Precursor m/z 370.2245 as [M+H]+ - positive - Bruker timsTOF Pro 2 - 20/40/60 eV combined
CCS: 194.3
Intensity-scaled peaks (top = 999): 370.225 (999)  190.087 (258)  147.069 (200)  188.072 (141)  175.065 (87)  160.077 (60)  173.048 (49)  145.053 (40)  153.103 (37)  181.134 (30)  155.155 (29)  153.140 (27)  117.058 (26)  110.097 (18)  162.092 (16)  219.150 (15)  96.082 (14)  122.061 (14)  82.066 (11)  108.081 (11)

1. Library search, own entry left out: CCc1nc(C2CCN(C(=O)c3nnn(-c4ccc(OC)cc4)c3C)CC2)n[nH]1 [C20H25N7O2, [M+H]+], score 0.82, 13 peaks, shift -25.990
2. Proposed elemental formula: C20H27N5O2
3. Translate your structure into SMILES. CCN1CCC2CCC(C1)N2C(=O)c1nnn(-c2ccc(OC)cc2)c1C
